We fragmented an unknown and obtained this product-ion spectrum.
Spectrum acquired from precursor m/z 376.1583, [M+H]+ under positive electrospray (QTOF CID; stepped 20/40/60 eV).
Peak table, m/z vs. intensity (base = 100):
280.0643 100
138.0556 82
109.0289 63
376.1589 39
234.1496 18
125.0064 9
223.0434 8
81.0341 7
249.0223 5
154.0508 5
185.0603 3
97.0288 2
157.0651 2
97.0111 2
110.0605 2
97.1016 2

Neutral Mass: 375.1504
Fragments: 280.0643 C13H14NO4S+; 234.1496 C14H20NO2+; 138.0556 C7H8NO2+; 125.0064 C6H5OS+; 109.0289 C6H5O2+
Formula: C20H25NO4S
Smiles: C1CC(N(C)C(=O)c2occc2CS(=O)(=O)c2ccccc2)CCC1C
Name: 3-[(benzenesulfonyl)methyl]-N-methyl-N-(4-methylcyclohexyl)furan-2-carboxamide
